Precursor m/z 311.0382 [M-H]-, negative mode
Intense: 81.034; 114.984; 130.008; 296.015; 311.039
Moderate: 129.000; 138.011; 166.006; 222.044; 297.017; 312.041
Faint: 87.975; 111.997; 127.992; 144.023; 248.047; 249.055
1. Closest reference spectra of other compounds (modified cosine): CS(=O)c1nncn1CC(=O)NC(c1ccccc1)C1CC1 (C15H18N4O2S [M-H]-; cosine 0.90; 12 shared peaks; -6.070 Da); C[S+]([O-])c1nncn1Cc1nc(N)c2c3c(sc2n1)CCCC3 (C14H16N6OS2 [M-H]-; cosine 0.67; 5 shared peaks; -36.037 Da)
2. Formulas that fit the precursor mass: C12H19Cl2O3P (+1.9 ppm), C12H13ClN4O2S (+2.2 ppm), C12H12F4O3S (+3.7 ppm), C9H13FN2O7S (+8.7 ppm); 80 CHNOPSFCl formulas within 10 ppm
3. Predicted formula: C12H13ClN4O2S
4. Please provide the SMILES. CS(=O)c1nncn1CC(=O)NCc1ccc(Cl)cc1
5. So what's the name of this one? N-[(4-chlorophenyl)methyl]-2-(3-methanesulfinyl-4H-1,2,4-triazol-4-yl)acetamide
6. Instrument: Bruker timsTOF Pro 2
7. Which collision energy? 20/40/60 eV combined
8. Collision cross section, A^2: 175.9
